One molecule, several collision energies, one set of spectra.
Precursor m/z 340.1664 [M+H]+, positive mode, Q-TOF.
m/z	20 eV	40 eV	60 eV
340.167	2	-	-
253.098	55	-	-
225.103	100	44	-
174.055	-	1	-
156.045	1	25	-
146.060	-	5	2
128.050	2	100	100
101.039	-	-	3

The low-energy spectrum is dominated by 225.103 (C14H13N2O+), the high-energy spectrum by 128.050 (C9H6N+).
fragments: 253.098 C15H13N2O2+; 225.103 C14H13N2O+; 156.045 C10H6NO+; 128.050 C9H6N+
formula: C19H21N3O3
smiles: O=C(C1CCCN1C(=O)c1nccc2ccccc12)N1CCOCC1
